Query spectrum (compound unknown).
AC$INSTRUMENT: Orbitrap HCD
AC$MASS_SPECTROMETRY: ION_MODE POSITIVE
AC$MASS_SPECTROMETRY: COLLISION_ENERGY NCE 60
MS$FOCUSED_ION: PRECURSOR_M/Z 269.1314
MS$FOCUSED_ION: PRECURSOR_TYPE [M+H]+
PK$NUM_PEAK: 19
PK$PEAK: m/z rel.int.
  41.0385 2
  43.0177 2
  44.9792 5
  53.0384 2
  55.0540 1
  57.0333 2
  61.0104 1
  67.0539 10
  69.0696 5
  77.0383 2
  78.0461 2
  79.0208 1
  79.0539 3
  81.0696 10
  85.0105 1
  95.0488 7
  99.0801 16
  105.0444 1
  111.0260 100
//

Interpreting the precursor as [M+H]+ gives M = 269.1314 - 1.0073, i.e. 268.1241 Da.
At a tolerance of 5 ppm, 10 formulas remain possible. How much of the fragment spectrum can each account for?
C11H22FO4P +0.6 ppm, 29%
C13H20N2O2S -1.6 ppm, 100%
C10H18F2N2O4 +2.5 ppm, 29%
C15H21ClO2 +4.2 ppm, 37%
C14H21O3P +4.8 ppm, 37%
m/z 111.0260 fits C13H20N2O2S (as C6H7S+) and rules out C15H21ClO2.
Fragment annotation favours C13H20N2O2S, with a -1.6 ppm error and RDBE of 5.
Interpreting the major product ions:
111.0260 C6H7S+, loss of C7H14N2O2
99.0801 C6H11O+, loss of C7H10N2OS
95.0488 C6H7O+, loss of C7H14N2OS
81.0696 C6H9+, loss of C7H12N2O2S
69.0696 C5H9+, loss of C8H12N2O2S
67.0539 C5H7+, loss of C8H14N2O2S
Explained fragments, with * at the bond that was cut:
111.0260 *Cc1sccc1C
99.0801 *CC1CCOCC1
The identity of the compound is Cc1ccsc1CNC(=O)NCC1CCOCC1, formula C13H20N2O2S.
